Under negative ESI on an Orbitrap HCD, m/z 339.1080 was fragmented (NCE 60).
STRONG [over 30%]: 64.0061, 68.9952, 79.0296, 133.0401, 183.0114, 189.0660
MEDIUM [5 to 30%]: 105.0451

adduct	[M-H]-
fragments	133.0401 C7H5N2O-, 79.0296 C4H3N2-, 68.9952 CF3-
formula	C15H15F3N4O2
smiles	CCC(=O)Nc1ccc(NC(=O)c2cc(C(F)(F)F)nn2C)cc1
